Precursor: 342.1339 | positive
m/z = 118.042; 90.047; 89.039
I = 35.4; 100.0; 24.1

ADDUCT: [M+H]+
FORMULA: C19H19NO5
PRECURSOR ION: C19H20NO5+
SMILES: O=C(O)C1COCCN1C(=O)c1ccc(COc2ccccc2)cc1
INSTRUMENT: Bruker timsTOF Pro 2
COLLISION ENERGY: 60 eV
CCS: 187.2
